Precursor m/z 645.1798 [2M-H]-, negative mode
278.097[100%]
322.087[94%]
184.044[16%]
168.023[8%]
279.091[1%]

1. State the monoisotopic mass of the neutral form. 323.0940
2. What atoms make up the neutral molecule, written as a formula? C14H17N3O4S
3. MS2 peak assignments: 278.097 C13H16N3O2S-; 184.044 C8H10NO2S-
4. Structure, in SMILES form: CCc1ccc(S(=O)(=O)NCc2cnn(C)c2)cc1C(=O)O
5. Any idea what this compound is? 2-ethyl-5-{[(1-methyl-1H-pyrazol-4-yl)methyl]sulfamoyl}benzoic acid
6. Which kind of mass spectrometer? Bruker timsTOF Pro 2
7. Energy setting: 40 eV
8. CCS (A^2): 233.0
